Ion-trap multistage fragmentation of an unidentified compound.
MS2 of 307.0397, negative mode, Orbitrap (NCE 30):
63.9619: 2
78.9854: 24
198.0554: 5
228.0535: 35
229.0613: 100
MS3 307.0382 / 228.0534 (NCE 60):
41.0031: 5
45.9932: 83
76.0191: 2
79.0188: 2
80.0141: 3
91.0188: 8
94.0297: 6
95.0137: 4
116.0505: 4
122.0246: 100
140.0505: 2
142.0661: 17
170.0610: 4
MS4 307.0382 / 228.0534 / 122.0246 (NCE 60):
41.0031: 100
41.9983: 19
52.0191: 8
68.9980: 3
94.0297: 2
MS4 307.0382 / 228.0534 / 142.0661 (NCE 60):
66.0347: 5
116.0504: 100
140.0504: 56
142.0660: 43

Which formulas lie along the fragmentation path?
C13H11N2O5S-, minus CH3O2S gives C12H8N2O3-, minus C6H4NO gives C6H4NO2-
adduct	[M-H]-
formula	C13H12N2O5S
class	Benzenoids > Benzene and substituted derivatives > Diphenylethers
name	nimesulide
smiles	N(c1ccc([N+](=O)[O-])cc1Oc1ccccc1)S(C)(=O)=O
